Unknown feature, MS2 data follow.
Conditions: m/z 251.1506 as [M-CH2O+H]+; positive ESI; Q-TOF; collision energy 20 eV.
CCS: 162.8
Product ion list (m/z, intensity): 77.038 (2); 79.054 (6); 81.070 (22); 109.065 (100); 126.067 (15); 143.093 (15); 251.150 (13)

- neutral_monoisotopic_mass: 280.1535
- Which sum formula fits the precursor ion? C12H19N4O2+
- Assign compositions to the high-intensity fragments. 126.067 C5H8N3O+, 109.065 C7H9O+, 81.070 C6H9+, 79.054 C6H7+
- Annotation, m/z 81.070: C6H9+
- Chemical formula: C13H20N4O3
- Degree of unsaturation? 6
- SMILES: O=C(O)CCC1CCCN(C(=O)CCn2cncn2)C1
